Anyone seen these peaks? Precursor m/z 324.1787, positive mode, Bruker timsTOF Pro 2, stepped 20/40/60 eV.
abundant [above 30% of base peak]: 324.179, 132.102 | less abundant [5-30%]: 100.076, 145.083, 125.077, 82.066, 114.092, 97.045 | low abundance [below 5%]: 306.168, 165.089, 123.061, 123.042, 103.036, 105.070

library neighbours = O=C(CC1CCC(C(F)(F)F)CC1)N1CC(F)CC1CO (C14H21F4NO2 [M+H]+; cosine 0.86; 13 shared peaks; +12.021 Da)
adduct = [M+H]+
neutral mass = 323.1708
candidate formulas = C10H22FN7O4 (-0.9 ppm), C15H24F3NO3 (+1.8 ppm), C17H25NO5 (-5.7 ppm), C13H24ClF2N5 (+8.0 ppm), C15H30ClNO2S (+8.8 ppm); 25 CHNOPSFCl formulas within 10 ppm
formula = C15H24F3NO3
precursor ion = C15H25F3NO3+
smiles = COC1CC(CO)N(C(=O)CC2CCC(C(F)(F)F)CC2)C1
name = 1-[(2S,4R)-2-(hydroxymethyl)-4-methoxypyrrolidin-1-yl]-2-[4-(trifluoromethyl)cyclohexyl]ethan-1-one
